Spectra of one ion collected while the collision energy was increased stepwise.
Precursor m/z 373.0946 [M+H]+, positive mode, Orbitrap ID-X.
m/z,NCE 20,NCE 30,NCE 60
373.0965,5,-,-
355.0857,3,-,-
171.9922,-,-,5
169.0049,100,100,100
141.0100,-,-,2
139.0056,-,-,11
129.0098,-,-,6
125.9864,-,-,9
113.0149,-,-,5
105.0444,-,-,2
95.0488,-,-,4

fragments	169.0049 C8H6ClO2+
formula	C19H17ClN2O4
smiles	COc1ccc(Cl)cc1C(=O)NCc1cc(-c2cccc(OC)c2)on1
